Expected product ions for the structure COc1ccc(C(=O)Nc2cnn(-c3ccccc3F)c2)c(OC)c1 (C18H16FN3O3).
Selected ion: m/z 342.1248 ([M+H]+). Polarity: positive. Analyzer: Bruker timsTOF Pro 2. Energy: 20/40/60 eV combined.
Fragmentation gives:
30-100% at m/z 165.055 [C9H9O3+], 342.126 [C18H17FN3O3+].
5-30% at m/z 122.037, 77.039 [C6H5+].
0-5% at m/z 150.031, 107.013, 135.045 [C8H7O2+], 92.026.
Ion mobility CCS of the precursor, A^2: 183.4
